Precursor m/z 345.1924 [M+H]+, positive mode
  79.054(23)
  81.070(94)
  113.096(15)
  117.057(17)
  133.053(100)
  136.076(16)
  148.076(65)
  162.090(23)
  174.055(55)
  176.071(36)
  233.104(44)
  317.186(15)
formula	C18H24N4O3
fragments	233.104 C11H13N4O2+, 136.076 C8H10NO+, 133.053 C6H5N4+, 113.096 C7H13O+, 81.070 C6H9+, 79.054 C6H7+
groups	amide; methoxy; benzene ring
smiles	COc1ccc(-n2cc(C(=O)N(C)C3CCC(OC)CC3)nn2)cc1
instrument	Bruker timsTOF Pro 2
collision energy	stepped 20/40/60 eV
ccs	183.5
